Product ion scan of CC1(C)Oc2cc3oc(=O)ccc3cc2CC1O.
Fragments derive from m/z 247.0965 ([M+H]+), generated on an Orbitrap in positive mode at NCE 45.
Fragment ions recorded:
TALL (>30%): 229.086 [C14H13O3+] 175.039 [C10H7O3+] 247.096 [C14H15O4+] 214.062 [C13H10O3+] 176.046 [C10H8O3+]. MEDIUM (5-30%): 213.054 [C13H9O3+] 211.075 [C14H11O2+] 155.085 173.096 [C12H13O+] 183.080 [C13H11O+] 186.067 [C12H10O2+] 145.101 131.049 [C9H7O+] 201.090 [C13H13O2+] 187.001. SHORT (<5%): 158.072 [C11H10O+] 91.054 [C7H7+].
